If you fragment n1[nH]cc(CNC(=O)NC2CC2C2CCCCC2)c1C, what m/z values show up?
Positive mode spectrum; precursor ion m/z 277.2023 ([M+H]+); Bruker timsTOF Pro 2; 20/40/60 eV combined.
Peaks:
66.035	6 C4H4N+
83.061	100 C4H7N2+
95.062	13 C5H7N2+
123.116	28 C9H15+
137.071	7 C7H9N2O+
138.066	9 C6H8N3O+
140.144	77 C9H18N+
Ion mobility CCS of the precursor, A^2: 166.0
